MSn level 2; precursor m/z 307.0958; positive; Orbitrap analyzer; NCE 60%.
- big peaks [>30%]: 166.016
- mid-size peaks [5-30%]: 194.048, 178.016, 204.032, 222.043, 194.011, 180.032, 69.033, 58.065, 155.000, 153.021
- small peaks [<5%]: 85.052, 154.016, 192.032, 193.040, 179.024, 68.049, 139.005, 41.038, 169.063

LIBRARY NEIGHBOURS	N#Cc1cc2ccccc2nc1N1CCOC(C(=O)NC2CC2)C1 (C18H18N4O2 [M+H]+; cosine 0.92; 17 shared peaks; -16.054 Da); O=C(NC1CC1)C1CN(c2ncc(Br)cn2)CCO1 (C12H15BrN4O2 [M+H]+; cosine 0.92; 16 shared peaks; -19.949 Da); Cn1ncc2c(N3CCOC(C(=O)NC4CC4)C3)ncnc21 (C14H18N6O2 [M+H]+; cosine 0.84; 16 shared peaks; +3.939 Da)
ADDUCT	[M+H]+
CANDIDATE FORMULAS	C14H15ClN4O2 (+0.6 ppm), C10H20ClFO7 (+1.2 ppm), C12H16F6S (+2.7 ppm), C12H19FN2O2S2 (+4.3 ppm), C12H20ClN2O3P (-4.8 ppm); 31 CHNOPSFCl formulas within 5 ppm
FORMULA	C14H15ClN4O2
PRECURSOR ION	C14H16ClN4O2+
FRAGMENTS	222.043 C10H9ClN3O+, 204.032 C10H7ClN3+, 194.048 C9H9ClN3+, 178.016 C8H5ClN3+, 166.016 C7H5ClN3+
SMILES	N#Cc1cnc(N2CCOC(C(=O)NC3CC3)C2)c(Cl)c1
NAME	4-(3-chloro-5-cyanopyridin-2-yl)-N-cyclopropylmorpholine-2-carboxamide
